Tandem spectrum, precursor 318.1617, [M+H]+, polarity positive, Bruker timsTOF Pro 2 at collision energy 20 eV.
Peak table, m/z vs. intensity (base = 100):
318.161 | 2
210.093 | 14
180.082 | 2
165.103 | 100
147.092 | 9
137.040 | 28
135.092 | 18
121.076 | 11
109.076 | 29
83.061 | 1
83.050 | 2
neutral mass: 317.1540
precursor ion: C17H21FN3O2+
fragments: 210.093 C11H13FNO2+, 165.103 C9H13N2O+, 137.040 C8H6FO+, 135.092 C8H11N2+, 109.076 C6H9N2+
formula: C17H20FN3O2
rdbe: 9
groups: amide; benzene ring; pyrazole; aryl fluoride
smiles: Cc1ccc(C(=O)NC2CCOC(c3cnn(C)c3)C2)cc1F
